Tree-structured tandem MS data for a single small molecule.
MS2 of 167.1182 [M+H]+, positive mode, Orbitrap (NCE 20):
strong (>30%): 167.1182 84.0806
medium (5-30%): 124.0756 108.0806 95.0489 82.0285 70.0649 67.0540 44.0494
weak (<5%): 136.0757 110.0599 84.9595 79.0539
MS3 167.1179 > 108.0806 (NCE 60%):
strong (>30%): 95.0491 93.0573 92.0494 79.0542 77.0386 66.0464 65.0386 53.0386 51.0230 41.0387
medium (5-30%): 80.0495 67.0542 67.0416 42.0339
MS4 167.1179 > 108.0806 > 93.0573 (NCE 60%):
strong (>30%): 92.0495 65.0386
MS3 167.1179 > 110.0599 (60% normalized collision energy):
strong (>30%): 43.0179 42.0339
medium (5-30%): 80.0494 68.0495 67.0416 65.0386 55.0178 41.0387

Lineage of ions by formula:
C9H15N2O+ -(C2H5NO)-> C7H10N+ -(CH3)-> C6H7N+
C9H15N2O+ -(C3H7N)-> C6H8NO+
- What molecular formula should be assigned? C9H14N2O
- Any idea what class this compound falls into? Organic nitrogen compounds > Organonitrogen compounds > Amines
- Best-matching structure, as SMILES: Cc1cc(C2CCCN2C)on1
